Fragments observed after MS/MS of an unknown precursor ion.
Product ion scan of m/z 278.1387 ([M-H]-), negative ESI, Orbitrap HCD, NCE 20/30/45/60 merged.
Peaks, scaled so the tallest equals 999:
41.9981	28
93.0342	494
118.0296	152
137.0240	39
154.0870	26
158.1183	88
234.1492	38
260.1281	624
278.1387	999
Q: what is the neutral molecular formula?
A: C15H21NO4
Q: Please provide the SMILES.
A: O=C(O)CCCCCCCNC(=O)c1ccccc1O
Q: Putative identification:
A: Salcaprozic acid
